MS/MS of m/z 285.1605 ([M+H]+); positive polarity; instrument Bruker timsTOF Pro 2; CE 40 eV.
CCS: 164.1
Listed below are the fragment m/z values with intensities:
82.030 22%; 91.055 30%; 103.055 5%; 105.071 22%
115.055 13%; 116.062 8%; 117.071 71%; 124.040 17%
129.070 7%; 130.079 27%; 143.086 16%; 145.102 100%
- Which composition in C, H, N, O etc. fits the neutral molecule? C17H20N2O2
- Suggested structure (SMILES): c1ccc2c(c1)C(CNC(=O)c1c(C)noc1C)CCC2
